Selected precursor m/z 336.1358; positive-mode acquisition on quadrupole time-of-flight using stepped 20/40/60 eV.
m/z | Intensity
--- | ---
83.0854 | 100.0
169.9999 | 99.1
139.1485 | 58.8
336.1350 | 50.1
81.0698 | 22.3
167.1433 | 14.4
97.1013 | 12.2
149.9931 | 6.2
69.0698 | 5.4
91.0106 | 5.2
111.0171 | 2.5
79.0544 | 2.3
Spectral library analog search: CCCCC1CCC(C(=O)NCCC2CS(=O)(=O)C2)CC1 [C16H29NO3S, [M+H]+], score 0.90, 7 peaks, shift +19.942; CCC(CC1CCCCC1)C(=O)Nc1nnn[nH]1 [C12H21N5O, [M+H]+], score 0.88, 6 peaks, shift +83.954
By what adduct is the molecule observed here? [M+H]+
Which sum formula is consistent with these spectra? C14H20F3N3OS
Fragment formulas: 169.9999 C3H3F3N3S+; 167.1433 C11H19O+; 139.1485 C10H19+; 83.0854 C6H11+; 81.0698 C6H9+
Best-matching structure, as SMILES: CC(C)(C)C1CCC(C(=O)Nc2nnc(C(F)(F)F)s2)CC1
